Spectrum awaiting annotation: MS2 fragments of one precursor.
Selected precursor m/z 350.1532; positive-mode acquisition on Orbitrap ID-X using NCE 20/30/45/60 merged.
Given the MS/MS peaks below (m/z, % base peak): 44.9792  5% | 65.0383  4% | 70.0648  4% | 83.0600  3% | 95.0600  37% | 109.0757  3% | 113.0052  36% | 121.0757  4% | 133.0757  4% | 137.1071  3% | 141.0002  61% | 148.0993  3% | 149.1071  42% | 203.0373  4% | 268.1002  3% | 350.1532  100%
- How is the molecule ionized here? [M+H]+
- Predicted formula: C17H23N3O3S
- Translate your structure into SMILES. O=S(=O)(c1ccccc1OCC)N1CCCC(c2cnn(C)c2)C1
